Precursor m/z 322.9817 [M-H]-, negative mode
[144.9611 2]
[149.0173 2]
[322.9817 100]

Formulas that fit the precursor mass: C12H3ClF6N2 (+0.3 ppm), C14H10Cl2N2OS (-0.3 ppm), C7H9ClF4N4S2 (-1.1 ppm), C12H8N2O5S2 (+4.7 ppm); 53 CHNOPSFCl formulas within 5 ppm. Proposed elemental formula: C14H10Cl2N2OS. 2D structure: Cc1sc(NC(=O)c2ccc(Cl)cc2Cl)c(C#N)c1C. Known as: 2,4-dichloro-N-(3-cyano-4,5-dimethylthiophen-2-yl)benzamide. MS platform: Orbitrap ID-X. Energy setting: NCE 20%.
